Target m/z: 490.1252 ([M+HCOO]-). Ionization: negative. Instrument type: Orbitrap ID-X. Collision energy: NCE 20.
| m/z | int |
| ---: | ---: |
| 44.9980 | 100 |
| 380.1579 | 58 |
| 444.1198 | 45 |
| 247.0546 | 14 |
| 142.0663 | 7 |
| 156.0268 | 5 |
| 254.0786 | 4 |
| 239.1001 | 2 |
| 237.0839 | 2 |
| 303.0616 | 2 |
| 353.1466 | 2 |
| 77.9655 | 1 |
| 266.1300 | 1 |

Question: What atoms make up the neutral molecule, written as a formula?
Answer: C22H21F2N3O3S
Question: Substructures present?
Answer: amide; sulfonamide; benzene ring; aryl fluoride
Question: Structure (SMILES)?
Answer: CC1=C(c2ccccc2)S(=O)(=O)N=C1N1CCCN(C(=O)c2cc(F)cc(F)c2)CC1
Question: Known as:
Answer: (3,5-DIFLUOROPHENYL)[4-(4-METHYL-1,1-DIOXIDO-5-PHENYL-3-ISOTHIAZOLYL)-1,4-DIAZEPAN-1-YL]METHANONE
